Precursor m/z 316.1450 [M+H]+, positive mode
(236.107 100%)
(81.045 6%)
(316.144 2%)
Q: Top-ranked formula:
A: C12H21N5O3S
Q: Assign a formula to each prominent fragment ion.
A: 236.107 C8H18N3O3S+; 81.045 C4H5N2+
Q: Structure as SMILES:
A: N1(C(=O)CNS(=O)(=O)CC)CCN(Cc2cn[nH]c2)CC1
Q: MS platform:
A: Bruker timsTOF Pro 2
Q: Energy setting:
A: 20 eV
Q: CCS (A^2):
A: 167.4
